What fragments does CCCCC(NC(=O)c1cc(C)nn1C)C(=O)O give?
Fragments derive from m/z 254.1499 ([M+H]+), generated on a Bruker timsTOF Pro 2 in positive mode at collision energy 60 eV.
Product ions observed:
123.056 | 100 "C6H7N2O+"; 81.045 | 76 "C4H5N2+"; 97.076 | 51 "C5H9N2+"; 95.061 | 17 "C5H7N2+"; 96.068 | 13 "C5H8N2+"; 109.076 | 12; 164.082 | 9 "C8H10N3O+"; 109.040 | 7 "C5H5N2O+"; 82.053 | 7 "C4H6N2+"; 119.061 | 6; 108.056 | 5 "C5H6N3+"; 136.088 | 5 "C7H10N3+"; 80.050 | 3 "C5H6N+"; 80.038 | 3 "C4H4N2+"; 123.092 | 3; 122.072 | 3 "C6H8N3+"
